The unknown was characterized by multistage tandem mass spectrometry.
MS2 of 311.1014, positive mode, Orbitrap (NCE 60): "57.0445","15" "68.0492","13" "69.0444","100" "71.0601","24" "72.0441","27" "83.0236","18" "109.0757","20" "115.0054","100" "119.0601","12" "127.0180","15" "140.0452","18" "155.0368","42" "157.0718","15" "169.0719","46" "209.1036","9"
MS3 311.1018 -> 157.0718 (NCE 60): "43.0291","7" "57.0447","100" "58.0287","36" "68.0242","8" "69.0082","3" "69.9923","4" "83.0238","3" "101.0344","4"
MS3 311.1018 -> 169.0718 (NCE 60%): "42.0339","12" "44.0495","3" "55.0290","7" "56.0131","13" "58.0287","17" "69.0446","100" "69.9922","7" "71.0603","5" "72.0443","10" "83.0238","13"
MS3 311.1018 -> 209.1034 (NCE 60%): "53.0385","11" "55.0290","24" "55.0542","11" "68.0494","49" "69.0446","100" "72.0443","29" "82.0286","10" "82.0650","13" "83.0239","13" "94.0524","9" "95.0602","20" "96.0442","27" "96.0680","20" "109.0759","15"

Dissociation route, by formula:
C12H16ClN6O2+ -(C7H7ClN2)-> C5H9N4O2+
C12H16ClN6O2+ -(C6H7ClN2)-> C6H9N4O2+
C12H16ClN6O2+ -(C3H3ClN2)-> C9H13N4O2+
Adduct: [M+H]+
Formula: C12H15ClN6O2
Smiles: N1(c2nc(OC)nc(OC)n2)CC(Cn2cc(Cl)cn2)C1
